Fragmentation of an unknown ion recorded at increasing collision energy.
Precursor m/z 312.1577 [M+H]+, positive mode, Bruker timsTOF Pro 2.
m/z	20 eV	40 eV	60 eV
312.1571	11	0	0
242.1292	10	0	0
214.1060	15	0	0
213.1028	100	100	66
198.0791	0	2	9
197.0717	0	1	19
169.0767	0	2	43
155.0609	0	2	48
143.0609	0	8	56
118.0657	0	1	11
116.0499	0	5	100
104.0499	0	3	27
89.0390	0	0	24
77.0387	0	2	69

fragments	242.1292 C14H16N3O+, 213.1028 C13H13N2O+, 197.0717 C12H9N2O+, 169.0767 C11H9N2+, 155.0609 C10H7N2+, 143.0609 C9H7N2+, 77.0387 C6H5+
formula	C15H17N7O
smiles	CC(C)c1cc(C(=O)NCc2nnn[nH]2)nn1-c1ccccc1
name	1-phenyl-5-(propan-2-yl)-N-[(1H-1,2,3,4-tetrazol-5-yl)methyl]-1H-pyrazole-3-carboxamide
